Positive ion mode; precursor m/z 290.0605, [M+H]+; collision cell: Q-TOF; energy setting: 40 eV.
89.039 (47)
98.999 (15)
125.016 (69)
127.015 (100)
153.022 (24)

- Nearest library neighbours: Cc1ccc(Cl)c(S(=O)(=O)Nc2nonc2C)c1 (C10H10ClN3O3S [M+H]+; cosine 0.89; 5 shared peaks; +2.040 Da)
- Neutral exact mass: 289.0539
- Suggest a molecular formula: C12H16ClNO3S
- Peak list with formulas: 125.016 C7H6Cl+; 89.039 C7H5+
- rdbe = 5
- Which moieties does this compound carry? alcohol, sulfonamide, benzene ring, aryl chloride
- Identify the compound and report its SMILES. Cc1ccc(Cl)c(S(=O)(=O)NC2CC(CO)C2)c1
- Name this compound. 2-chloro-N-[3-(hydroxymethyl)cyclobutyl]-5-methylbenzene-1-sulfonamide
